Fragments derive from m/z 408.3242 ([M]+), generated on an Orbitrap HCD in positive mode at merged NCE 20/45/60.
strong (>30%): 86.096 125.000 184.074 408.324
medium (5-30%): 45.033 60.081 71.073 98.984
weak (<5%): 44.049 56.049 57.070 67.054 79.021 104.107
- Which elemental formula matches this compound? C21H47NO4P+
- Which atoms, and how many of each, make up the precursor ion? C21H47NO4P+
- For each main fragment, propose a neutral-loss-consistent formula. 184.074 C5H15NO4P+, 125.000 C2H6O4P+, 104.107 C5H14NO+, 98.984 H4O4P+, 86.096 C5H12N+, 71.073 C4H9N+, 60.081 C3H10N+, 45.033 C2H5O+
- Ontology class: Organonitrogen compounds / Quaternary ammonium salts
- Candidate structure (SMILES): CCCCCCCCCCCCCCCCOP(=O)(O)OCC[N+](C)(C)C
- Name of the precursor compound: Miltefosine
- Where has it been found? Xenorhabdus nematophila, Carica papaya
